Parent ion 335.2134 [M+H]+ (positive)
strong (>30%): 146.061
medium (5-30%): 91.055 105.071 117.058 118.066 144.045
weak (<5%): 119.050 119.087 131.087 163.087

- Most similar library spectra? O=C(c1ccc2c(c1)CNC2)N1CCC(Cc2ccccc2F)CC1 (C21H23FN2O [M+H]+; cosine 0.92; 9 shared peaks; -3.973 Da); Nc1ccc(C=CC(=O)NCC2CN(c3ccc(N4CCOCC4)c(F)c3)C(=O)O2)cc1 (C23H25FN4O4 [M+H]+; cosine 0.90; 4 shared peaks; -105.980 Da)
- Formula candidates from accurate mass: C20H31O2P (-0.1 ppm), C14H28ClFN6 (+4.0 ppm), C18H32ClFO2 (-4.1 ppm), C22H26N2O (+4.8 ppm); 19 CHNOPSFCl formulas within 10 ppm
- Determine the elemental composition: C22H26N2O
- Which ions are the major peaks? 146.061 C9H8NO+; 144.045 C9H6NO+; 118.066 C8H8N+; 117.058 C8H7N+; 105.071 C8H9+
- Single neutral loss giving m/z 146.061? C13H19N
- Does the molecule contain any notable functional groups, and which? amide, secondary amine, benzene ring, pyrrolidine
- 2D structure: C1CCN(C(=O)c2ccc3c(c2)CNC3)C1(C)Cc1cccc(C)c1
- MS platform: Bruker timsTOF Pro 2
- Which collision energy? 40 eV
- CCS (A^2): 183.3
